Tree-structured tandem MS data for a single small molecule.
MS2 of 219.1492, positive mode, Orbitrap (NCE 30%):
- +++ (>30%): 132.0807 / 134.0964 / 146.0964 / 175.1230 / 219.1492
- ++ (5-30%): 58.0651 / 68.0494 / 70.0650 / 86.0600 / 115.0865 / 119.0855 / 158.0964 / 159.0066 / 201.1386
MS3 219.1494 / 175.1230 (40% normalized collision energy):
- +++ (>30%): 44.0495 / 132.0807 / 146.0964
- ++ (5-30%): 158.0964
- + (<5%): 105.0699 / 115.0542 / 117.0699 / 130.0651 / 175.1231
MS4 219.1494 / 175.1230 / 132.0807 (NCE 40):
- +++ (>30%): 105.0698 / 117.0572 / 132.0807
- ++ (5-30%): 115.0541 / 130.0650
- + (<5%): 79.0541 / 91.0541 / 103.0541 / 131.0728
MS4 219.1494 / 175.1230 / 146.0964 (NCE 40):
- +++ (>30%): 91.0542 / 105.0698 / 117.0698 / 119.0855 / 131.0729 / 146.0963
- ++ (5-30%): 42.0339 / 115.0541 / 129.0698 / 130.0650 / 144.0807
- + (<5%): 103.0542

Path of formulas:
C13H19N2O+, minus C2H4O gives C11H15N2+, minus C2H5N gives C9H10N+
C13H19N2O+, minus C2H4O gives C11H15N2+, minus CH3N gives C10H12N+
How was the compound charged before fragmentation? [M+H]+
Identify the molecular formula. C13H18N2O
What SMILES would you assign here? OC1CNCC1N1CCc2ccccc2C1
